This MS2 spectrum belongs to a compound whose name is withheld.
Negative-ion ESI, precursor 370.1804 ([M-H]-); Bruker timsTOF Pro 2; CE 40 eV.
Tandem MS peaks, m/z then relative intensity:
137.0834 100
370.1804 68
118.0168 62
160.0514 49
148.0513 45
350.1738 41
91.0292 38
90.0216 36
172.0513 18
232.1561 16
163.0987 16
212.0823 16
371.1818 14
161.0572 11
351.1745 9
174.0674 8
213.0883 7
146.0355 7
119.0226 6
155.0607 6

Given [M-H]-, one obtains M = 370.1804 + 1.0073 = 371.1877 Da.
Note: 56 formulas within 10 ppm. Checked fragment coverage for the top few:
C15H23F2N7O2 -1.2 ppm, 91%
C18H22FN7O +1.9 ppm, 95%
C16H27FN5O2P -2.6 ppm, 90%
C21H21N7 +4.9 ppm, 87%
C17H26FN3O5 +5.5 ppm, 88%
Preferred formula C18H22FN7O -- +1.9 ppm, RDBE 11, strongest fragment support.
Formulas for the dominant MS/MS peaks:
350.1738 C18H20N7O-, loss of hydrogen fluoride (FH)
232.1561 C12H18N5-, loss of C6H3FN2O
212.0823 C12H10N3O-, loss of C6H11FN4
172.0513 C9H6N3O-, loss of C9H15FN4
163.0987 C8H11N4-, loss of C10H10FN3O
160.0514 C8H6N3O-, loss of C10H15FN4
148.0513 C7H6N3O-, loss of C11H15FN4
137.0834 C6H9N4-, loss of C12H12FN3O
91.0292 C5H3N2-, loss of C13H18FN5O
For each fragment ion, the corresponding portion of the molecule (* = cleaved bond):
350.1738 *C1CC(CN(C)C(=O)c2c[nH]c(C#N)c2)N(c2ccnc(N(C)C)n2)C1
232.1561 *C1CC(CN(*)C)N(c2ccnc(N(C)C)n2)C1
172.0513 *C(*)CN(C)C(=O)c1c[nH]c(C#N)c1
160.0514 *CN(C)C(=O)c1c[nH]c(C#N)c1
This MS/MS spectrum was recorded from CN(CC1CC(F)CN1c1ccnc(N(C)C)n1)C(=O)c1c[nH]c(C#N)c1, which has the formula C18H22FN7O.
